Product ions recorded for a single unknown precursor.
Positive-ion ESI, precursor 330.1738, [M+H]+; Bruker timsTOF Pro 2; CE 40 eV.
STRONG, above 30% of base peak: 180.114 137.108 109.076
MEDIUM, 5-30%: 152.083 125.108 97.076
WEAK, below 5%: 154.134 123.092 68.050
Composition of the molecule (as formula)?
C17H20FN5O
What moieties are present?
nitrile, urea, benzene ring, pyrazole, aryl fluoride
Enter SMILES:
CCn1nc(C)c(CNC(=O)NCc2ccc(C#N)cc2F)c1C
